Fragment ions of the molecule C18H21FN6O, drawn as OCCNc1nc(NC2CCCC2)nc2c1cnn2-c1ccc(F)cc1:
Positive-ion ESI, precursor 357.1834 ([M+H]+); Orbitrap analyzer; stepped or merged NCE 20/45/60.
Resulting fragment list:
357.1828 999 C18H22FN6O+
289.1209 856 C13H14FN6O+
272.0945 55 C13H11FN5O+
271.1105 191 C13H12FN6+
247.0990 91
229.0886 128
228.0682 81 C11H7FN5+
204.0569 47
203.0728 146
186.0463 45
176.0619 42
69.0697 50 C5H9+
